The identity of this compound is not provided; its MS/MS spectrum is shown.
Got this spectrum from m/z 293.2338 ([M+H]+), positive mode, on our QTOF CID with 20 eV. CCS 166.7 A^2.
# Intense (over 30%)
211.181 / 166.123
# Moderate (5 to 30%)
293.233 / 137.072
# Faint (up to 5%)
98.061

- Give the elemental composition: C16H28N4O
- SMILES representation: Cc1cnn(CCC(=O)N(CCN(C)C)C2CCCC2)c1
